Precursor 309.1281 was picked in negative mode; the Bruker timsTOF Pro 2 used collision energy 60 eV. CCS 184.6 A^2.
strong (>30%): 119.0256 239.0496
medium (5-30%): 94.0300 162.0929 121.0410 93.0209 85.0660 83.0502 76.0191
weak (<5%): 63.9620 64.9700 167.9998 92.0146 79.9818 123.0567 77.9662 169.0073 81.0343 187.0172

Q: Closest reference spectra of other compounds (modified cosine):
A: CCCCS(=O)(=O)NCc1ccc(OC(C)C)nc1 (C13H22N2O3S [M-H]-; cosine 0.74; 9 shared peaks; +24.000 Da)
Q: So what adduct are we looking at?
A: [M-H]-
Q: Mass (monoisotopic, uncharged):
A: 310.1351
Q: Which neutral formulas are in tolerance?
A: C15H22N2O3S (+0.8 ppm), C16H15FN6 (+3.7 ppm), C12H21ClF2N4O (-5.9 ppm), C13H19FN6S (-7.1 ppm), C11H18N8OS (+9.5 ppm); 37 CHNOPSFCl formulas within 10 ppm
Q: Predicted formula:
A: C15H22N2O3S
Q: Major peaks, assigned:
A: 239.0496 C10H11N2O3S-; 119.0256 C6H3N2O-; 94.0300 C5H4NO-
Q: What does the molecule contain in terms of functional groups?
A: sulfonamide, pyridine
Q: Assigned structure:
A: CC1(S(=O)(=O)NCc2ccc(OC3CCCC3)nc2)CC1
